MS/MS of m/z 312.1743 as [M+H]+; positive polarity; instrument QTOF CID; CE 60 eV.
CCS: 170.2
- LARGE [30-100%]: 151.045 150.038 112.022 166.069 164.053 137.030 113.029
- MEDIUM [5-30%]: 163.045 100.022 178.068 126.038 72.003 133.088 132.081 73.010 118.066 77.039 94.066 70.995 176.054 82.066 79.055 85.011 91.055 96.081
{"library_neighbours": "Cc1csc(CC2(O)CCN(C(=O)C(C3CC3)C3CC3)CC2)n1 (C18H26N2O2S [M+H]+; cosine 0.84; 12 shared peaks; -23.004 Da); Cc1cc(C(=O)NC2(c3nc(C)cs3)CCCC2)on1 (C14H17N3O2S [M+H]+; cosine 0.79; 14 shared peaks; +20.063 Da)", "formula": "C15H25N3O2S", "fragments": "166.069 C9H12NS+; 164.053 C9H10NS+; 163.045 C9H9NS+; 151.045 C8H9NS+; 150.038 C8H8NS+; 137.030 C7H7NS+; 113.029 C5H7NS+; 112.022 C5H6NS+", "rdbe": "5", "smiles": "Cc1csc(CC2(O)CCN(C(=O)N(C)C(C)C)CC2)n1"}
